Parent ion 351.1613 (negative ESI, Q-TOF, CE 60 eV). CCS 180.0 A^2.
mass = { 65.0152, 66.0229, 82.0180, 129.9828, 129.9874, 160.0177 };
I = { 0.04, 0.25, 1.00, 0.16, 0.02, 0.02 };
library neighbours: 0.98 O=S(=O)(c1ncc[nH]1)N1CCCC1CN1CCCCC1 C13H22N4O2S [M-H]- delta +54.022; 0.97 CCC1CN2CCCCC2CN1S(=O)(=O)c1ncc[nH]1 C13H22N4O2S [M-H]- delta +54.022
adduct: [M-H]-
formula: C15H24N6O2S
fragments: 66.0229 C3H2N2-; 65.0152 C3HN2-
rdbe: 7
smiles: CN1CCCC(CN(C)S(=O)(=O)c2c[nH]cn2)C1c1ccnn1C
name: N-methyl-N-{[(2R,3S)-1-methyl-2-(1-methyl-1H-pyrazol-5-yl)piperidin-3-yl]methyl}-1H-imidazole-4-sulfonamide
